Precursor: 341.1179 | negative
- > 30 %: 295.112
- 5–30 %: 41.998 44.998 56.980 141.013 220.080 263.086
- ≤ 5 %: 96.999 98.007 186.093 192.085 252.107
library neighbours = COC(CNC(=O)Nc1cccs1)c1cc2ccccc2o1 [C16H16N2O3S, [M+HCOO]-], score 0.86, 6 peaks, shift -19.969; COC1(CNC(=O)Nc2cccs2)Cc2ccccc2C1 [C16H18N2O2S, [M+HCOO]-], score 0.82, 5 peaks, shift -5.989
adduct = [M+HCOO]-
neutral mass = 296.1195
formula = C14H20N2O3S
fragments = 295.112 C14H19N2O3S-, 263.086 C13H15N2O2S-, 252.107 C13H18NO2S-, 220.080 C12H14NOS-, 192.085 C11H14NS-, 141.013 C5H5N2OS-, 41.998 CNO-
diagnostic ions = 41.998 = cyanate
groups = amide; methoxy; thiophene
smiles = COC1(C(=O)Nc2csc(C(N)=O)c2)CCCCCC1
instrument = Orbitrap ID-X, MSn scans merged into one pseudo-MS2
collision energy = merged NCE 15/20/40/60
